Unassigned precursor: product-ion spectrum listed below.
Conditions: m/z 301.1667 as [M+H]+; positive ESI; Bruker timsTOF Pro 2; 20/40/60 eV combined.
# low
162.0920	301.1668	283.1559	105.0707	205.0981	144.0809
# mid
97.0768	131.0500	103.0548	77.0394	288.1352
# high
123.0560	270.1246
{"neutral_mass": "300.1586", "precursor_ion": "C16H21N4O2+", "fragments": "270.1246 C15H16N3O2+; 123.0560 C6H7N2O+; 97.0768 C5H9N2+", "neutral_losses": "CH5N (methylamine) to 270.1246", "diagnostic_ions": "77.0394 = phenyl", "formula": "C16H20N4O2", "rdbe": "9", "groups": "amide, benzene ring, pyrazole", "smiles": "CNC(=O)c1cccc(CCNC(=O)c2cn(C)nc2C)c1", "name": "1,3-dimethyl-N-{2-[3-(methylcarbamoyl)phenyl]ethyl}-1H-pyrazole-4-carboxamide"}
